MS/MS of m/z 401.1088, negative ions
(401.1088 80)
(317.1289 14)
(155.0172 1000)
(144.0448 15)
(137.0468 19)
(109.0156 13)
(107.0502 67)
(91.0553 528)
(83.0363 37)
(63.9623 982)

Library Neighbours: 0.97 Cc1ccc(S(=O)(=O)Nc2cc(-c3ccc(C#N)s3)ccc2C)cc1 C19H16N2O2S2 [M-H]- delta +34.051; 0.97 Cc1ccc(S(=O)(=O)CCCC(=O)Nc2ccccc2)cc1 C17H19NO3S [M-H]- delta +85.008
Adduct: [M-H]-
Candidate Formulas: C12H27N4O5PS2 (+0.1 ppm), C19H19FN4O3S (-0.3 ppm), C17H13F3N8O (-0.9 ppm), C17H19ClN8S (+4.7 ppm); 89 CHNOPSFCl formulas within 5 ppm
Formula: C19H19FN4O3S
Fragments: 155.0172 C7H7O2S-, 91.0553 C7H7-, 83.0363 C2H3N4-, 63.9623 O2S-
Smiles: Cc1ccc(S(=O)(=O)CCC(=O)Nc2ncn(Cc3cccc(F)c3)n2)cc1
Instrument: Orbitrap ID-X, MSn scans merged into one pseudo-MS2
Collision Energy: merged NCE 20/30/40/60
